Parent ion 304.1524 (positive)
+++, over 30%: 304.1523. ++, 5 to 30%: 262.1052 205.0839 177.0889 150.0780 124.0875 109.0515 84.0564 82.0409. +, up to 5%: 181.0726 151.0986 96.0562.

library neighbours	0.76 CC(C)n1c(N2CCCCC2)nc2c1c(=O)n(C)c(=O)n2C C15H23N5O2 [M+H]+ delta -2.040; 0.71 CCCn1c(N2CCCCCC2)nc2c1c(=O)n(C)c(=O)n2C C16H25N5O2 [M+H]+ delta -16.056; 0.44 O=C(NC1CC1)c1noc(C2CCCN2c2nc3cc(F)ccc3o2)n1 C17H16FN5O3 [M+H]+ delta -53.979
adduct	[M+H]+
formula	C13H17N7O2
fragments	262.1052 C10H12N7O2+; 124.0875 C6H10N3+; 82.0409 C3H4N3+
neutral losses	C3H6 (propene) to 262.1052
smiles	CCCn1ncnc1Cn1cnc2c1c(=O)n(C)c(=O)n2C
name	1,3-dimethyl-7-[(1-propyl-1H-1,2,4-triazol-5-yl)methyl]-2,3,6,7-tetrahydro-1H-purine-2,6-dione
instrument	Bruker timsTOF Pro 2
collision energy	20/40/60 eV combined
ccs	168.4
